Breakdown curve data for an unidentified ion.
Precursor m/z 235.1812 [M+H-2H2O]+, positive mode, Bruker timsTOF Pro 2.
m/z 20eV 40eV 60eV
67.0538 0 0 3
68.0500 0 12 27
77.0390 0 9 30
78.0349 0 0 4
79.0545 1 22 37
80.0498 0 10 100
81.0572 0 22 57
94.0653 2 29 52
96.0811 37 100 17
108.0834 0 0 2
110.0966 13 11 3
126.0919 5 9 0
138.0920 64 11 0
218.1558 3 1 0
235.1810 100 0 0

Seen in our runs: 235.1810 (C14H23N2O+) tops the low-energy scan, 80.0498 (C5H6N+) tops the high-energy scan.
Question: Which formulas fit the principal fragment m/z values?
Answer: 138.0920 C8H12NO+; 110.0966 C7H12N+; 96.0811 C6H10N+; 94.0653 C6H8N+; 81.0572 C5H7N+; 80.0498 C5H6N+; 79.0545 C6H7+; 68.0500 C4H6N+
Question: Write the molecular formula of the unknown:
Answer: C14H26N2O3
Question: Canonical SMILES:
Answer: CCCN(CC(=O)O)C(=O)C(C)N1CCCCCC1
